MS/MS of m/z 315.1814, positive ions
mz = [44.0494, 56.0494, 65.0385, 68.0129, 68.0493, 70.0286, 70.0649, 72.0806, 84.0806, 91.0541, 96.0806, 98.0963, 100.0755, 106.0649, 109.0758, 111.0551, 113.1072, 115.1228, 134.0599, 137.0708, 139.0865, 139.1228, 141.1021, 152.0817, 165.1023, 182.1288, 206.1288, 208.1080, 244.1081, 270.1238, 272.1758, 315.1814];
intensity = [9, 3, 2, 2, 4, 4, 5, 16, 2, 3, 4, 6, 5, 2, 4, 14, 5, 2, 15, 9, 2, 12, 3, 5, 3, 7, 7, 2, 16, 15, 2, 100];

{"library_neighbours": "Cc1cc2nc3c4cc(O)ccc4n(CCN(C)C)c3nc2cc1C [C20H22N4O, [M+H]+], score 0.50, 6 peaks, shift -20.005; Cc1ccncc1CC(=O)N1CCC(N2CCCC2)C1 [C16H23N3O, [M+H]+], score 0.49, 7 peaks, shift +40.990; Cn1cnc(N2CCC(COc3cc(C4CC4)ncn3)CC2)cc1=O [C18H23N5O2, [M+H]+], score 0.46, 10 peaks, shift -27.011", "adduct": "[M+H]+", "candidate_formulas": "C17H22N4O2 (-0.5 ppm), C14H26ClF3N2 (+1.5 ppm), C9H26N6O4S (+1.6 ppm), C12H25F3N4S (-3.4 ppm), C14H28F2O3S (+4.5 ppm); 16 CHNOPSFCl formulas within 5 ppm", "formula": "C17H22N4O2", "smiles": "CCN1CCN(c2cc(=O)n(-c3cccc(C)c3)c(=O)[nH]2)CC1", "instrument": "Orbitrap ID-X, MSn scans merged into one pseudo-MS2", "collision_energy": "stepped or merged NCE 20/30/40/45/60"}
